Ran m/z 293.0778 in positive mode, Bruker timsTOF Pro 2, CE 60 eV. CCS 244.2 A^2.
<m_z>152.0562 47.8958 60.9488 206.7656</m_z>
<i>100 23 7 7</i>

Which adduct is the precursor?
[M+H]+
Neutral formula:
C14H16N2OS2
Groups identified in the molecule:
amide; thiophene; thiazole
Molecular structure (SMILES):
O=C(Cc1cccs1)NC1(c2nccs2)CCCC1
